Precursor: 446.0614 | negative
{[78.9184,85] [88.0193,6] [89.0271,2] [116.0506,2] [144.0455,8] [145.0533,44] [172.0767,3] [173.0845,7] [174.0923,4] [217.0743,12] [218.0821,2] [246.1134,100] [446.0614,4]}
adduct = [M-H]-
formula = C21H22BrNO5
fragments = 246.1134 C14H16NO3-; 217.0743 C12H11NO3-; 174.0923 C11H12NO-; 173.0845 C11H11NO-; 145.0533 C9H7NO-; 144.0455 C9H6NO-; 88.0193 C6H2N-; 78.9184 Br-
smiles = CCOC(=O)C1=C(CC)NC2=C(C(=O)CCC2)C1c1cc2c(cc1Br)OCO2
instrument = Orbitrap ID-X, MSn scans merged into one pseudo-MS2
collision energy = NCE 20/30/40/60 merged
